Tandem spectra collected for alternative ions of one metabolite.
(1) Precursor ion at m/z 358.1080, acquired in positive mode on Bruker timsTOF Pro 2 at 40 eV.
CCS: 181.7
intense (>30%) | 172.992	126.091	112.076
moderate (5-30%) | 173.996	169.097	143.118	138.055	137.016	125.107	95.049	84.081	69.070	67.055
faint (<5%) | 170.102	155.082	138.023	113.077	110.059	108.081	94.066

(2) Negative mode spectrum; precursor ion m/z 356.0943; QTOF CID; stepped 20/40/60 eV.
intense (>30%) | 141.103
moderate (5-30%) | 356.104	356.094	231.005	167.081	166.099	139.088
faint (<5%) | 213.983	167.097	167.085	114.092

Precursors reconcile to 357.1007 from 358.1080 as [M+H]+, 357.1016 from 356.0943 as [M-H]-.
What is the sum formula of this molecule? C16H21Cl2N3O2. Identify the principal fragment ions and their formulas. from the [M-H]- precursor, 167.081 C8H11N2O2-; 166.099 C8H12N3O-; 141.103 C7H13N2O-; 139.088 C7H11N2O-; 114.092 C6H12NO-. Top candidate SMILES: CNC(=O)C1CCCC1NC(=O)NC(C)c1ccc(Cl)cc1Cl.
